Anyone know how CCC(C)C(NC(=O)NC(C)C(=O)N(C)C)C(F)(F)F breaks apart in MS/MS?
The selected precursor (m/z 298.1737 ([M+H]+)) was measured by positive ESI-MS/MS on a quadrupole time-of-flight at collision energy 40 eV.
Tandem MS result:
m/e,Relative,Ion
70.030,38,C3H4NO+
72.046,205,C3H6NO+
72.082,238,C4H10N+
74.061,24,C3H8NO+
77.021,22,
79.056,51,
99.062,162,C6H8F+
100.077,295,C5H10NO+
115.088,146,C5H11N2O+
117.103,999,C5H13N2O+
119.068,28,C6H9F2+
143.082,794,C6H11N2O2+
156.100,23,C6H13F3N+
